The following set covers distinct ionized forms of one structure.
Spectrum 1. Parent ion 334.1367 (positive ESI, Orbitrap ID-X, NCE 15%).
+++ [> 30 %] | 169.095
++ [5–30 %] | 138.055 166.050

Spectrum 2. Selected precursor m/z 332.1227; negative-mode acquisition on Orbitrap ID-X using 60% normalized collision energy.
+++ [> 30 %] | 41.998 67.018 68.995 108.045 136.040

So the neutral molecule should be 333.1294 from 334.1367 as [M+H]+; 333.1300 from 332.1227 as [M-H]-.
Question: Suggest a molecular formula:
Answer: C14H18F3N3O3
Question: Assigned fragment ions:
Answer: from the [M+H]+ precursor, 169.095 C6H12F3N2+; 166.050 C8H8NO3+; 138.055 C7H8NO2+
Question: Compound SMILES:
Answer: CC(NC(=O)c1ccoc1)C(=O)N1CCN(CC(F)(F)F)CC1
